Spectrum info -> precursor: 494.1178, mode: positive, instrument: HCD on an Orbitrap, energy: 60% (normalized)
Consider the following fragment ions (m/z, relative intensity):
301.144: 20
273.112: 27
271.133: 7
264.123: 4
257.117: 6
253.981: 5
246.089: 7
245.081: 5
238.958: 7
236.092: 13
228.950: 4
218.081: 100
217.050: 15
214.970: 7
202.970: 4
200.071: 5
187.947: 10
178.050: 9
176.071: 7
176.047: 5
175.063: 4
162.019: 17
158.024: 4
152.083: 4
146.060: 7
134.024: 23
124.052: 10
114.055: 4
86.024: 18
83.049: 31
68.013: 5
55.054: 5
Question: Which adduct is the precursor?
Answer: [M+H]+
Question: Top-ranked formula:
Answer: C23H28BrNO6
Question: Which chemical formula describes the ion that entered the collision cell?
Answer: C23H29BrNO6+
Question: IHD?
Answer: 10
Question: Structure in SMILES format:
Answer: CCOC(=O)C1=C(N)OC2=C(C(=O)CC(C)(C)C2)C1c1cc(Br)c(OC)c(OCC)c1
